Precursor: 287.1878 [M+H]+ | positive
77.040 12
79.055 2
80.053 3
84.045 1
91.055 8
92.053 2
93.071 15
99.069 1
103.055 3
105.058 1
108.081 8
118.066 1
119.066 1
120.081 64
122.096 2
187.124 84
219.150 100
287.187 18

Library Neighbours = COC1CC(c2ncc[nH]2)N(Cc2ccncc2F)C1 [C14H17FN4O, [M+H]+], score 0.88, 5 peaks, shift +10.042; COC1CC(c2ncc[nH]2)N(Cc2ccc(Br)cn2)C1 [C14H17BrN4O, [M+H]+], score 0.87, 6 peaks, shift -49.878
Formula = C16H22N4O
Fragments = 219.150 C13H19N2O+; 187.124 C12H15N2+; 120.081 C8H10N+; 108.081 C7H10N+; 103.055 C8H7+; 91.055 C7H7+; 77.040 C6H5+
Groups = methoxy, tertiary amine, pyridine, pyrrolidine, imidazole
Smiles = COC1CC(c2ncc[nH]2)N(Cc2cc(C)cc(C)n2)C1
Instrument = Bruker timsTOF Pro 2
Collision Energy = 20/40/60 eV combined
Ccs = 165.9
